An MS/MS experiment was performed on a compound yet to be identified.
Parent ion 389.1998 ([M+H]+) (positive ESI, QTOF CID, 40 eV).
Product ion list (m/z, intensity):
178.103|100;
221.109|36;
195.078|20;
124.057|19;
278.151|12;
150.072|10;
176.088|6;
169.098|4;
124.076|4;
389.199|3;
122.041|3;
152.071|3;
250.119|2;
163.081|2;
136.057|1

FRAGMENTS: 278.151 C14H20N3O3+; 221.109 C12H14FN2O+; 195.078 C9H11N2O3+; 178.103 C11H13FN+; 124.057 C7H7FN+
FORMULA: C20H25FN4O3
RDBE: 10
SMILES: CC12CN(C(=O)NC3CCN(c4ccc(F)cc4)CC3)CC1(C)C(=O)NC2=O
